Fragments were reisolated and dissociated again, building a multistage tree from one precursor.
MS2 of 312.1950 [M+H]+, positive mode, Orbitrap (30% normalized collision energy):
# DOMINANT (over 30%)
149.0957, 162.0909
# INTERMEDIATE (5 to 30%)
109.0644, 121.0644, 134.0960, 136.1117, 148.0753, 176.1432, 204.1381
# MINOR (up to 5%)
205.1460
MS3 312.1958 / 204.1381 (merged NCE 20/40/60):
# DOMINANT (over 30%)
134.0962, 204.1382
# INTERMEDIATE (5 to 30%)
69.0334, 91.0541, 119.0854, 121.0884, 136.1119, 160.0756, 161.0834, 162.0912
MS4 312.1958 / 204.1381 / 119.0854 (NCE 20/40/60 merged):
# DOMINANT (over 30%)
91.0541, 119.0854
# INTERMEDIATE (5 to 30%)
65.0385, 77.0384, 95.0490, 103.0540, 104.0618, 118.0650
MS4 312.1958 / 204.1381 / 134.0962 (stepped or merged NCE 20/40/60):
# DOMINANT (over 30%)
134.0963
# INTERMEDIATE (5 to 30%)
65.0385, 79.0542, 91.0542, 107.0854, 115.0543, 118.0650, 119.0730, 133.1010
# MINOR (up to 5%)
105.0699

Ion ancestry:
C20H26NO2+, minus C7H8O gives C13H18NO+, minus C4H7NO gives C9H11+
C20H26NO2+, minus C7H8O gives C13H18NO+, minus C4H6O gives C9H12N+
- Formula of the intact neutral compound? C20H25NO2
- Any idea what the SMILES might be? CCC(Oc1cccc(C)c1)C(=O)Nc1c(C)cc(C)cc1C
- Substance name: 2-(3-methylphenoxy)-N-(2,4,6-trimethylphenyl)butanamide
